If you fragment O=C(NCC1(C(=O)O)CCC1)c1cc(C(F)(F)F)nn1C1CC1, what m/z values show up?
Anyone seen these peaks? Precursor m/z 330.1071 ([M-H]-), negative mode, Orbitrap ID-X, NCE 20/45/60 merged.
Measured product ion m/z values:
[41.9981, 75 CNO-; 135.0170, 33 C4H2F3N2-; 154.0506, 2 C7H8NO3-; 218.0543, 7 C8H7F3N3O-; 330.1072, 100 C14H15F3N3O3-]
